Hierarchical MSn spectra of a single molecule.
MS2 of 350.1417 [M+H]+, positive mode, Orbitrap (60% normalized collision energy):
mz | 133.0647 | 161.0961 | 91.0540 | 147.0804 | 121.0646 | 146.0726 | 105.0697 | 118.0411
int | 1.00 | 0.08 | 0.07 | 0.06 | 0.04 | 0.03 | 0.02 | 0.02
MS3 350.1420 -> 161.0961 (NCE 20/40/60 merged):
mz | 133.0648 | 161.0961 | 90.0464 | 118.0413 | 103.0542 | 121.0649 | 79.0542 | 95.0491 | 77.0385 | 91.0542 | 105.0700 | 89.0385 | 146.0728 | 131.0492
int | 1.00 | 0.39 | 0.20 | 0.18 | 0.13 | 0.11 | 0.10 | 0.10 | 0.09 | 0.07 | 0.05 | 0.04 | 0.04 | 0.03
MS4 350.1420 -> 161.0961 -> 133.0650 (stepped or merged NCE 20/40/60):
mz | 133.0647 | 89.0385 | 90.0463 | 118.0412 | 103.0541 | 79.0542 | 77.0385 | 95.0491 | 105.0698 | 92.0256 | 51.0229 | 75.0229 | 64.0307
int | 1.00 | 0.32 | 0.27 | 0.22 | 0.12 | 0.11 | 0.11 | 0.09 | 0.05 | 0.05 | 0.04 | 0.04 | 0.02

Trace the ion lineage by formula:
C18H24NO4S+ -(C7H11NO3S)-> C11H13O+ -(C2H4)-> C9H9O+
Give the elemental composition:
C18H23NO4S
Write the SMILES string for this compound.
COc1ccc(C2(C(=O)N3CC4CCS(=O)(=O)C4C3)CCC2)cc1
What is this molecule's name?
rac-(3aR,6aR)-5-[1-(4-methoxyphenyl)cyclobutanecarbonyl]-hexahydro-2H-1lambda6-thieno[2,3-c]pyrrole-1,1-dione
